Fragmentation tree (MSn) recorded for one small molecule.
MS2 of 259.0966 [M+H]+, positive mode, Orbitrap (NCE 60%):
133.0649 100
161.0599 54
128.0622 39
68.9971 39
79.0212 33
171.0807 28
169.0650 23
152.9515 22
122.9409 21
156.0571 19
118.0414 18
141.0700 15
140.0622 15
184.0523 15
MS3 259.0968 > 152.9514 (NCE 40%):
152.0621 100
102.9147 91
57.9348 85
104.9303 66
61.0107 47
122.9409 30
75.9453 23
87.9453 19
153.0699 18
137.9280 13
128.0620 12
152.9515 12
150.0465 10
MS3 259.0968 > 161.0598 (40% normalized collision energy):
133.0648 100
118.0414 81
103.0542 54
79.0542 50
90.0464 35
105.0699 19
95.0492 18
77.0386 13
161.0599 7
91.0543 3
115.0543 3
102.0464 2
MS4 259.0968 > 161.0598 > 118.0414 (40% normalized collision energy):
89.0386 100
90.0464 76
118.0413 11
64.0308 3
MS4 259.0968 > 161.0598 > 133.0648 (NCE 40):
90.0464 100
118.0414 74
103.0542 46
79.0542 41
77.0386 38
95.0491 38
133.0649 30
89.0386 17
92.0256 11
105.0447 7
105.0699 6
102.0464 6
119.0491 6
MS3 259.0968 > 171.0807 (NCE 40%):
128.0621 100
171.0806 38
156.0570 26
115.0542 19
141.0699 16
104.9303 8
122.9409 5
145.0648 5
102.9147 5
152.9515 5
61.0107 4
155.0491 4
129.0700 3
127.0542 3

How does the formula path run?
C15H15O4+ -(C3H4O3)-> C12H11O+
Proposed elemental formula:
C15H14O4
What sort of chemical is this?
Phenylpropanoids and polyketides / Kavalactones
NPClassifier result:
Shikimates and Phenylpropanoids; Styrylpyrones
Compound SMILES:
COc1ccc(C=Cc2cc(OC)cc(=O)o2)cc1
Assigned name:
Yangonin
